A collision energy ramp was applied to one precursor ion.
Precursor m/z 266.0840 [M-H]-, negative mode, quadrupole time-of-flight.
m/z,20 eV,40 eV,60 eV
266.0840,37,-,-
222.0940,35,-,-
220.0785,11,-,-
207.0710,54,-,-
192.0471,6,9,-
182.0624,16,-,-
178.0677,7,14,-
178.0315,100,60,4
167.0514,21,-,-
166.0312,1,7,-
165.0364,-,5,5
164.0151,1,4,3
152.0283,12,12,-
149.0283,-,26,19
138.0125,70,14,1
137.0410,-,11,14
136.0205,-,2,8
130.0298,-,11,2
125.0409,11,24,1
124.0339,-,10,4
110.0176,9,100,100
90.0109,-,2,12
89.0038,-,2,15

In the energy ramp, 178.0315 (C9H5FNO2-) starts as the base peak and 110.0176 (C6H3FO-) ends as it.
Product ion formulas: 222.0940 C12H13FNO2-; 220.0785 C12H11FNO2-; 207.0710 C11H10FNO2-; 182.0624 C9H9FNO2-; 178.0677 C10H9FNO-; 178.0315 C9H5FNO2-; 167.0514 C9H8FO2-; 152.0283 C8H5FO2-. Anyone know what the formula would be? C13H14FNO4. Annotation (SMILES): COc1ccc(C(=O)N(CC(=O)O)C2CC2)cc1F.
